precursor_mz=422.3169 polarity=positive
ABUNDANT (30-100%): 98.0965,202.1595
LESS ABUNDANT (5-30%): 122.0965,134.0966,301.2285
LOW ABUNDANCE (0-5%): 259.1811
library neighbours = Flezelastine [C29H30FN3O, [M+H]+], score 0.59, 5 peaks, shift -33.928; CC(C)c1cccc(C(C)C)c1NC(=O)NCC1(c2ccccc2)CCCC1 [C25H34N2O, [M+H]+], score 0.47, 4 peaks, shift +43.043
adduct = [M+H]+
formula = C27H39N3O
precursor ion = C27H40N3O+
fragments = 202.1595 C14H20N+; 134.0966 C9H12N+; 98.0965 C6H12N+
groups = aniline nitrogen, urea, benzene ring
name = Nevanimibe
smiles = CC(C)c1cccc(C(C)C)c1NC(=O)NCC1(c2ccc(N(C)C)cc2)CCCC1
instrument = Orbitrap ID-X
collision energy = 30% (normalized)
